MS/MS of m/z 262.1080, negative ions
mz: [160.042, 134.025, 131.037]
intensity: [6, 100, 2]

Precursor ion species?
[M-H]-
Formulas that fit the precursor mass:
C9H18ClN5O2 (+1.4 ppm), C14H17NO4 (-1.8 ppm), C15H18FNS (+3.3 ppm), C5H16F3N7S (+4.9 ppm), C11H18FNO5 (-6.2 ppm); 15 CHNOPSFCl formulas within 10 ppm
Which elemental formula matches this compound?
C14H17NO4
Top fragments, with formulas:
160.042 C9H6NO2-; 134.025 C7H4NO2-
Annotation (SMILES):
O(CC(=O)OC)c1cccc(NC(=O)C2CCC2)c1
Instrument:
Bruker timsTOF Pro 2
Which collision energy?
40 eV
CCS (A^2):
166.3
